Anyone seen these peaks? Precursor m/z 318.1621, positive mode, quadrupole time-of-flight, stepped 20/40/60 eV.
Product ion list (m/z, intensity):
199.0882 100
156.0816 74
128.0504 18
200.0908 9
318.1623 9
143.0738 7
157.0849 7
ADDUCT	[M+H]+
PRECURSOR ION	C17H21FN3O2+
FORMULA	C17H20FN3O2
GROUPS	alcohol; urea; benzene ring; pyridine; pyrrolidine
SMILES	c12ccccc1nc(CCNC(=O)N1CC(F)CC1CO)cc2
NAME	4-fluoro-2-(hydroxymethyl)-N-[2-(quinolin-2-yl)ethyl]pyrrolidine-1-carboxamide
